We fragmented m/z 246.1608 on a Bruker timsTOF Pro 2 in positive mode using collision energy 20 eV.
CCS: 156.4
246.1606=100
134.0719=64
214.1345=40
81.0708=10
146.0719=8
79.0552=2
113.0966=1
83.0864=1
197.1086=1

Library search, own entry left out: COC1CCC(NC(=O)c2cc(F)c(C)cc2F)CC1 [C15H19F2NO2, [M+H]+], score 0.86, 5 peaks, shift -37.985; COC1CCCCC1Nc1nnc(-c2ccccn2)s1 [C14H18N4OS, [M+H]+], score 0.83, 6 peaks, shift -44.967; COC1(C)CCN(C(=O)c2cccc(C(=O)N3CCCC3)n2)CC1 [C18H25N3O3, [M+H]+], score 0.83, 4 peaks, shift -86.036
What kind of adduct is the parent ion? [M+H]+
Candidate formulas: C14H19N3O (+2.9 ppm), C13H24ClNO (-4.6 ppm), C7H16FN9 (+9.2 ppm); 6 CHNOPSFCl formulas within 10 ppm
Identify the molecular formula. C14H19N3O
What's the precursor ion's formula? C14H20N3O+
Peak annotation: 214.1345 C13H16N3+, 146.0719 C8H8N3+, 134.0719 C7H8N3+, 81.0708 C6H9+
What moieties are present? methoxy, benzene ring, imidazole
Annotated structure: COCCC1(CNc2nc3ccccc3[nH]2)CC1
